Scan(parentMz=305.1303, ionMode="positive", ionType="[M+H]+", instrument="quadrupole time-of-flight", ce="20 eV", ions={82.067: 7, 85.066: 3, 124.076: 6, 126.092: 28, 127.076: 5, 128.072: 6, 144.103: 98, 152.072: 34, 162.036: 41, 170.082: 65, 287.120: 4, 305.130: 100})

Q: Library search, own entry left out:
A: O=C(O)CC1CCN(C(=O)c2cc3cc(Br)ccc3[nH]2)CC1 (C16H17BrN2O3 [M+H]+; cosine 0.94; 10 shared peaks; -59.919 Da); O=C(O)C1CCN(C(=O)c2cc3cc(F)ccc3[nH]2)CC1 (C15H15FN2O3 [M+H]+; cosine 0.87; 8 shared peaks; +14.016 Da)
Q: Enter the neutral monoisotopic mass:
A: 304.1223
Q: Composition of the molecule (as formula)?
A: C16H17FN2O3
Q: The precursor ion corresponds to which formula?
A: C16H18FN2O3+
Q: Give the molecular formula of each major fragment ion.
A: 170.082 C8H12NO3+; 162.036 C9H5FNO+; 144.103 C7H14NO2+
Q: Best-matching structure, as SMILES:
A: O=C(O)CC1CCN(C(=O)c2cc3c(F)cccc3[nH]2)CC1
